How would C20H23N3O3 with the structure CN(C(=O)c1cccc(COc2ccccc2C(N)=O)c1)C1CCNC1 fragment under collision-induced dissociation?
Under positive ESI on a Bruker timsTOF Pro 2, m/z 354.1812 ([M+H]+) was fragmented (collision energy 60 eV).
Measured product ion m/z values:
165.0705 3
148.0761 2
134.0605 22
119.0495 49
118.0414 4
106.0653 8
105.0701 2
93.0701 2
91.0546 100
90.0468 12
89.0390 3
79.0547 3
77.0390 4
Ion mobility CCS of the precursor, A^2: 178.5
